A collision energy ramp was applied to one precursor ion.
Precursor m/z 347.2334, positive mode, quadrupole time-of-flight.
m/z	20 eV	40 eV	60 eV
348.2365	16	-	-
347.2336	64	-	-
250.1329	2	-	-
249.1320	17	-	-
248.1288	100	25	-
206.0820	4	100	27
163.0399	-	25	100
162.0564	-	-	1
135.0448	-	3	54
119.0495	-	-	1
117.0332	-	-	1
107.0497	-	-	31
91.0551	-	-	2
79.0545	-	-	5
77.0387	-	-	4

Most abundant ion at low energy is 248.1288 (C14H18NO3+); at high energy it is 163.0399 (C9H7O3+).
1. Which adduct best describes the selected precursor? [M+H]+
2. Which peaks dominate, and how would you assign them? 248.1288 C14H18NO3+; 206.0820 C11H12NO3+; 163.0399 C9H7O3+; 135.0448 C8H7O2+; 107.0497 C7H7O+
3. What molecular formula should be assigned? C20H30N2O3
4. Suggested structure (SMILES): Cc1cc(C(=O)O)ccc1C(=O)N(CCN1CCCCCC1)C(C)C
